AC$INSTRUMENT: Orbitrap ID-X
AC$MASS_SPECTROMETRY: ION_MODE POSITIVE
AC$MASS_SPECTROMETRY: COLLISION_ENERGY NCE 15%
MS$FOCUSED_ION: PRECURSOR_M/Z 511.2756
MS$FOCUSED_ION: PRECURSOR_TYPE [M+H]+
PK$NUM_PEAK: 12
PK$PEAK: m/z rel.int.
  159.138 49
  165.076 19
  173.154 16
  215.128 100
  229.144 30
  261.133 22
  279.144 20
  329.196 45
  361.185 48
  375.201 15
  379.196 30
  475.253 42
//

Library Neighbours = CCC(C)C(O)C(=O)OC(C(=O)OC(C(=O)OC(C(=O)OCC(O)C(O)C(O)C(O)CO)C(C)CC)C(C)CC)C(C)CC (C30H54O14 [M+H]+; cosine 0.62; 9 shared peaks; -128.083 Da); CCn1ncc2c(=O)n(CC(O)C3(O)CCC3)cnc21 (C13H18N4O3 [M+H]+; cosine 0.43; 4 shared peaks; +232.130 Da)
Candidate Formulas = C23H42O12 (+1.4 ppm), C20H37ClF6N6 (+2.1 ppm), C15H37F3N10O4S (+2.2 ppm), C25H40ClFN6S (-4.8 ppm); 106 CHNOPSFCl formulas within 5 ppm
Formula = C23H42O12
Class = Organic acids and derivatives > Peptidomimetics > Depsipeptides
Smiles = CCC(C)C(O)C(=O)OC(C(=O)OC(C(=O)OCC(O)C(O)C(O)C(O)CO)C(C)CC)C(C)C
